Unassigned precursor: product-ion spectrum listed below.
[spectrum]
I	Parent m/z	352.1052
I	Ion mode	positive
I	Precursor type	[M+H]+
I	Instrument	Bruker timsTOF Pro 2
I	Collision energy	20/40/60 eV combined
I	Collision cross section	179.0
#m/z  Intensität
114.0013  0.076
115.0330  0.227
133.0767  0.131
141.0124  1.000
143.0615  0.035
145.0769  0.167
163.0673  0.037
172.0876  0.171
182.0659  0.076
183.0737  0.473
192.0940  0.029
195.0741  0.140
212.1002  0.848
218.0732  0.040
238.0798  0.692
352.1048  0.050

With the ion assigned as [M+H]+, the free molecule has mass 352.1052 - 1.0073 = 351.0979.
Against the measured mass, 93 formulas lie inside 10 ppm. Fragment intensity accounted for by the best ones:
C12H16F3N5O2S +0.7 ppm, 100%
C15H18FN5S2 -2.4 ppm, 100%
C15H15F2N5OS +3.9 ppm, 100%
Spectrum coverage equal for C15H15F2N5OS and C15H18FN5S2. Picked C15H15F2N5OS, +3.9 ppm, RDBE 10.
The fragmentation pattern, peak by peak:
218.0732 C11H9FN3O+, loss of C4H7FN2S
212.1002 C10H12F2N3+, loss of C5H4N2OS
195.0741 C10H9F2N2+, loss of C5H7N3OS
183.0737 C9H9F2N2+, loss of C6H7N3OS
141.0124 C5H5N2OS+, loss of C10H11F2N3
115.0330 C4H7N2S+, loss of C11H9F2N3O
Fragments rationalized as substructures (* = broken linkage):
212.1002 *NCCc1nc2ccccc2n1C(F)F
195.0741 *CCc1nc2ccccc2n1C(F)F
183.0737 *Cc1nc2ccccc2n1C(F)F
141.0124 *C(=O)Nc1nc(C)cs1
It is 1-{2-[1-(difluoromethyl)-1H-1,3-benzodiazol-2-yl]ethyl}-3-(4-methyl-1,3-thiazol-2-yl)urea, C15H15F2N5OS; SMILES string Cc1csc(NC(=O)NCCc2nc3ccccc3n2C(F)F)n1.
